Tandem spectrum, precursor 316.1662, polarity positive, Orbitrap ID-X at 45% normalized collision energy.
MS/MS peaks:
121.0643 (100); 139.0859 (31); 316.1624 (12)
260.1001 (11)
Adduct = [M+H]+
Formula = C17H21N3O3
Fragments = 139.0859 C7H11N2O+, 121.0643 C8H9O+
Smiles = COc1ccc(CNC(=O)Cn2cnc(C(C)C)cc2=O)cc1
